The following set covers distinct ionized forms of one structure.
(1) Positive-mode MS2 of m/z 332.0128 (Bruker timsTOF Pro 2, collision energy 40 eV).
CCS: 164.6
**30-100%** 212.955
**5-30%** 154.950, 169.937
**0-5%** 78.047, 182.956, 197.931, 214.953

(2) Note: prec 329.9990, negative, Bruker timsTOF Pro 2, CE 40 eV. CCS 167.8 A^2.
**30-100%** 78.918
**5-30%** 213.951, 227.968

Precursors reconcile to 331.0055 from 332.0128 as [M+H]+, 331.0063 from 329.9990 as [M-H]-.
Deduce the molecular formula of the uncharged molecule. C12H14BrNO5
Which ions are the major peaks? from the [M+H]+ precursor, 212.955 C8H6BrO2+; 197.931 C7H3BrO2+; 169.937 C6H3BrO+; 154.950 C6H4Br+
Deduced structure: COc1cc(Br)ccc1C(=O)NCC(OC)C(=O)O
